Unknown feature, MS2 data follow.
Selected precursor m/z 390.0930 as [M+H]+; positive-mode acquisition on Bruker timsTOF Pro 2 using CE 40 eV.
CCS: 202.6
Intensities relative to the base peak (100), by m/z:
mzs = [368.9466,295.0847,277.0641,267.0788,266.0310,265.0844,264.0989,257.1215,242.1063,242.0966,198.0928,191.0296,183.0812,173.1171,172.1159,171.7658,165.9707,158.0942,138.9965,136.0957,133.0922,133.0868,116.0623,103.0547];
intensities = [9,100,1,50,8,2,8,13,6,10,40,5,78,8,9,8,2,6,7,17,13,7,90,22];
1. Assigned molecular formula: C20H20ClNO3S
2. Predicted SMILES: Cc1c(CS(C)(=O)=O)cccc1NCc1ccc(-c2ccccc2Cl)o1
